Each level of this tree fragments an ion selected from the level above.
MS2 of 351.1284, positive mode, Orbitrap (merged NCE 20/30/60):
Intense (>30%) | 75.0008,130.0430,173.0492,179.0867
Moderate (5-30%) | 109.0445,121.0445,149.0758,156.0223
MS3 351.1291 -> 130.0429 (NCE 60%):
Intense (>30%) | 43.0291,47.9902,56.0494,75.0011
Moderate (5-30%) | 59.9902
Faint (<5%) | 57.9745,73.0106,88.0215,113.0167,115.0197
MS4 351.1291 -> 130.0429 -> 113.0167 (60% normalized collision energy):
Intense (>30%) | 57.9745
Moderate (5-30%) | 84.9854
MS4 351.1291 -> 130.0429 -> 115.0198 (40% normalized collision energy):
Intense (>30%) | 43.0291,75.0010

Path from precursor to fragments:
C16H20FN4O2S+ -(C12H12FNO2)-> C4H8N3S+ -(H3N)-> C4H5N2S+
C16H20FN4O2S+ -(C12H12FNO2)-> C4H8N3S+ -(CH3)-> C3H5N3S+
By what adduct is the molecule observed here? [M+H]+
Best-fit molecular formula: C16H19FN4O2S
Annotated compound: 3-(5-ethyl-1,3,4-thiadiazol-2-yl)-1-[4-(4-fluorophenyl)oxan-4-yl]urea
Candidate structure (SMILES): CCc1nnc(NC(=O)NC2(c3ccc(F)cc3)CCOCC2)s1
